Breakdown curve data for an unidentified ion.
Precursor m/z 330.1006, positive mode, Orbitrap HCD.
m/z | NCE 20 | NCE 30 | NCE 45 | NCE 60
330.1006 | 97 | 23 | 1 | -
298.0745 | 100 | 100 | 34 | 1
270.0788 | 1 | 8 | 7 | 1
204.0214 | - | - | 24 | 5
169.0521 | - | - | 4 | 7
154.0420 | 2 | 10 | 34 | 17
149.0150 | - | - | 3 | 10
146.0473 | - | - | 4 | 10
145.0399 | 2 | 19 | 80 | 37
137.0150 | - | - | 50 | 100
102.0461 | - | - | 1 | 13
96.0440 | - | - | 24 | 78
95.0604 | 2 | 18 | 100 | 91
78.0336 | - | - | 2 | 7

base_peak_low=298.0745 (C16H13ClN3O+); base_peak_high=137.0150 (C8H6Cl+)
{"adduct": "[M+H]+", "fragments": "298.0745 C16H13ClN3O+; 154.0420 C8H9ClN+; 149.0150 C9H6Cl+; 145.0399 C8H5N2O+; 137.0150 C8H6Cl+; 102.0461 C8H6+", "formula": "C17H16ClN3O2", "smiles": "COC(CNc1cc(=O)n2ccccc2n1)c1ccccc1Cl", "name": "2-{[2-(2-chlorophenyl)-2-methoxyethyl]amino}-4H-pyrido[1,2-a]pyrimidin-4-one"}
